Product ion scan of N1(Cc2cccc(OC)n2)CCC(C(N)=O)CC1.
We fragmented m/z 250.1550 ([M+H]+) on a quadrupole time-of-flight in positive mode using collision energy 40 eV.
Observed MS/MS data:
77.039   21%; 79.055   13%; 92.050   10%; 94.066   16%; 96.081   10%; 98.061   11%; 107.037   10%; 110.060   14%; 112.076   9%; 122.061   100%; 141.103   28%; 233.129   11%
Ion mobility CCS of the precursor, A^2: 155.8
